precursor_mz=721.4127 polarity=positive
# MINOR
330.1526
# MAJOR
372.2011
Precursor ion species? [2M+Na]+. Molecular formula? C17H27N5O3. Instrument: Bruker timsTOF Pro 2. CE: 40 eV. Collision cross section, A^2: 258.1.
